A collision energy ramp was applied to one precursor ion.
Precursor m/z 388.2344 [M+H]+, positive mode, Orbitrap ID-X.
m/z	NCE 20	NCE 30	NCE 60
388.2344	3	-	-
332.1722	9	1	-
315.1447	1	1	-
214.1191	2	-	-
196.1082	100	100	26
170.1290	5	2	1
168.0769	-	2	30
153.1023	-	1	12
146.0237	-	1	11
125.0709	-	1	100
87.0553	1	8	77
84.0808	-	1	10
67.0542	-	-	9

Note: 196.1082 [C9H14N3O2+] is the top peak at low CE, replaced by 125.0709 [C6H9N2O+] once the energy is high.
FORMULA	C20H29N5O3
SMILES	CC(C)(C)NC(=O)c1cccc(NC(=O)N2CCC(N3CCNC3=O)CC2)c1
